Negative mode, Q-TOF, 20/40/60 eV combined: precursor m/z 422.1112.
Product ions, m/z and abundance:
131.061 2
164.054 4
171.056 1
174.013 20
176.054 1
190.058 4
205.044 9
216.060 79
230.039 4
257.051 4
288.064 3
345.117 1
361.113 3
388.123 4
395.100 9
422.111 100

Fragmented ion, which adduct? [M-H]-. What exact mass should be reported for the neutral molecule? 423.1188. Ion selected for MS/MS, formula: C21H20N5OS2-. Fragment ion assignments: 395.100 C20H19N4OS2-, 216.060 C11H10N3S-, 205.044 C10H9N2OS-, 190.058 C10H10N2S-, 174.013 C8H4N3S-. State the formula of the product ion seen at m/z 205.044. C10H9N2OS-. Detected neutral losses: CHN (hydrogen cyanide) to 395.100. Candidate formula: C21H21N5OS2. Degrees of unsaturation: 14. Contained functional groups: aniline nitrogen; thioether; pyridine; thiophene; pyrimidine. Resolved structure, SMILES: Cc1cccc2nc(CSc3nc(N)c4c5c(sc4n3)CC(C)CC5)cc(=O)n12.
